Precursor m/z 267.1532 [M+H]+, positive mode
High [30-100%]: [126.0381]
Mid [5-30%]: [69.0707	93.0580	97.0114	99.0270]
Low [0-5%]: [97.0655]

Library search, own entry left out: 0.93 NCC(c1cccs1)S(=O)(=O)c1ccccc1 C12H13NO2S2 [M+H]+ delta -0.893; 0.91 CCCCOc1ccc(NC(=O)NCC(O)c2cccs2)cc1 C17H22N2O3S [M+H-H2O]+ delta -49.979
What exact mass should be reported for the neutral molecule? 266.1453
Possible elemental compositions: C14H22N2OS (+2.4 ppm), C13H27ClOS (-4.5 ppm), C11H20F2N2O3 (+6.5 ppm), C16H23ClO (+8.2 ppm); 14 CHNOPSFCl formulas within 10 ppm
Best-fit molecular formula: C14H22N2OS
Which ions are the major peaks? 126.0381 C6H8NS+; 99.0270 C5H7S+; 69.0707 C5H9+
What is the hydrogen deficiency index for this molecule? 5
Q: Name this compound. N-[2-(dimethylamino)-2-(thiophen-3-yl)ethyl]cyclopentanecarboxamide
In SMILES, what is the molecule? CN(C)C(CNC(=O)C1CCCC1)c1ccsc1
Instrument: Bruker timsTOF Pro 2
Which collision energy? 40 eV
CCS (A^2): 164.5
